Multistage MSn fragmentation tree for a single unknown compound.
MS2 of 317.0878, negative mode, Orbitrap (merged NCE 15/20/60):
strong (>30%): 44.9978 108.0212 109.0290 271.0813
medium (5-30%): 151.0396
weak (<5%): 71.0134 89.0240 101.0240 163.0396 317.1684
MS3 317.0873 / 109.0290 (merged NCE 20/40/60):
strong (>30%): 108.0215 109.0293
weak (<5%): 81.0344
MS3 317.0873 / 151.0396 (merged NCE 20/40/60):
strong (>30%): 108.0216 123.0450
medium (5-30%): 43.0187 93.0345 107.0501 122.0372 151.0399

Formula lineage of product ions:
C13H17O9-, minus C7H12O7 gives C6H5O2-
C13H17O9-, minus C5H10O6 gives C8H7O3-
Adduct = [M+HCOO]-
Formula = C12H16O7
Class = Organooxygen compounds / Carbohydrates and carbohydrate conjugates
Smiles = OCC1OC(Oc2ccc(O)cc2)C(O)C(O)C1O
